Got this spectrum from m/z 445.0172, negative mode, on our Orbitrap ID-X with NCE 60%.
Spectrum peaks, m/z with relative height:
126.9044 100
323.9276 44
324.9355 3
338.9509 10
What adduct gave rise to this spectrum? [M-H]-
Monoisotopic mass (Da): 446.0240
Exercise: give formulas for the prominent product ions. 338.9509 C11H6IN3O2-; 323.9276 C10H3IN3O2-; 126.9044 I-
Which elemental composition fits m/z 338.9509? C11H6IN3O2-
Assigned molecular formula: C18H15IN4O2
Functional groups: methoxy; benzene ring; pyridine; imidazole
SMILES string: COc1cc2c(cc1I)ncc1[nH]c(=O)n(C(C)c3ccccn3)c12
Record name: (R)-7-iodo-8-methoxy-1-(1-(pyridin-2-yl)ethyl)-1H-imidazo[4,5-c]quinolin-2(3H)-one
